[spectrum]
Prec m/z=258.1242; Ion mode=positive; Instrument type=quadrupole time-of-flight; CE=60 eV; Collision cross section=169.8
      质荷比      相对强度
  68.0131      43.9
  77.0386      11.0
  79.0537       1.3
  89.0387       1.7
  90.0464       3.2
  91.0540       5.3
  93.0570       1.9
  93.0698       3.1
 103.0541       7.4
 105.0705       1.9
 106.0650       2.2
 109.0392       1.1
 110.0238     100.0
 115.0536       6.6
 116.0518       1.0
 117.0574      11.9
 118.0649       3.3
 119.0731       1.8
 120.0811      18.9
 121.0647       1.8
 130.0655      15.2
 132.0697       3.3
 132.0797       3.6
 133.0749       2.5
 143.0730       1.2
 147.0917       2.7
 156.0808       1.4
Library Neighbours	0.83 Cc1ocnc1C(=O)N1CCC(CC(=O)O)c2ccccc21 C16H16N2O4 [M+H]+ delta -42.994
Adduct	[M+H]+
Candidate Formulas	C7H15N9S (-0.7 ppm), C14H15N3O2 (+1.9 ppm), C9H15F4N3O (+7.0 ppm); 17 CHNOPSFCl formulas within 10 ppm
Formula	C14H15N3O2
Fragments	120.0811 C8H10N+; 110.0238 C5H4NO2+; 68.0131 C3H2NO+
Diagnostic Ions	91.0540 = benzyl/tropylium; 77.0386 = phenyl
Smiles	Cc1ocnc1C(=O)Nc1ccc2c(c1)CNCC2
